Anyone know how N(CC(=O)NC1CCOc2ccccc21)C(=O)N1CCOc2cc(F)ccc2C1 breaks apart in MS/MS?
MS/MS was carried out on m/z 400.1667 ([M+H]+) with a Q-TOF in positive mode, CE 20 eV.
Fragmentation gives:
faint [<5%]:
105.0701 [C8H9+]; 194.0618 [C10H9FNO2+]
moderate [5-30%]:
223.0888 [C11H12FN2O2+]; 268.1104 [C12H15FN3O3+]
intense [>30%]:
133.0655; 251.0837 [C12H12FN2O3+]
